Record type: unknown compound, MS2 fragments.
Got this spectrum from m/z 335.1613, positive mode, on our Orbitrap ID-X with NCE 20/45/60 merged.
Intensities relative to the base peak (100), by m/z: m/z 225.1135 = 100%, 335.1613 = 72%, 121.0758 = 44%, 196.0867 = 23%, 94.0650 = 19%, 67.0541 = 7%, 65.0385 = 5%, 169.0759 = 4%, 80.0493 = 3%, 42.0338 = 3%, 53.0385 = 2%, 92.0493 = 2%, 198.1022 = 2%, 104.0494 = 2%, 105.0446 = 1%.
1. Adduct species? [M+H]+
2. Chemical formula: C18H18N6O
3. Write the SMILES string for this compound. c1cncc(-c2nc3c(c(NCc4nc(C5CC5)no4)n2)CCC3)c1
